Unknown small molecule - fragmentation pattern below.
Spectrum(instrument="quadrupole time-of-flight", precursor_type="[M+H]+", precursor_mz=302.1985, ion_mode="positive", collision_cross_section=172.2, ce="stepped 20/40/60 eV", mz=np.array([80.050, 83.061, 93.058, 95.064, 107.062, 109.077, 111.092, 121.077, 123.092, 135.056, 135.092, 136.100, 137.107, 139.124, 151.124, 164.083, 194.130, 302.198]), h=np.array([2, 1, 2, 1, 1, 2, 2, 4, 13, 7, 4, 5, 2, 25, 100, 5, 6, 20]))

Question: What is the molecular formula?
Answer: C16H23N5O
Question: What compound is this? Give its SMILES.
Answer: CCc1nn(C)c(CC)c1CNC(=O)NCc1ccncc1
Question: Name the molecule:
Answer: 3-[(3,5-diethyl-1-methyl-1H-pyrazol-4-yl)methyl]-1-[(pyridin-4-yl)methyl]urea
